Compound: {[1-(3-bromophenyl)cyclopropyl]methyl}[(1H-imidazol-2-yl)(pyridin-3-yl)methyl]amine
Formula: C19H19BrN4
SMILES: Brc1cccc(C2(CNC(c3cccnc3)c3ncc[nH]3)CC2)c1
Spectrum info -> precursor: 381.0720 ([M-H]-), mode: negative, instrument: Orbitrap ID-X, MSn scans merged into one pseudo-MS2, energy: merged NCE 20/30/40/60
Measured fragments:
major (>30%): m/z 157.0644 [C9H7N3-], 381.0722 [C19H18BrN4-], 158.0723 [C9H8N3-], 78.9184 [Br-]
moderate (5-30%): m/z 185.0828 [C10H9N4-], 156.0566 [C9H6N3-]
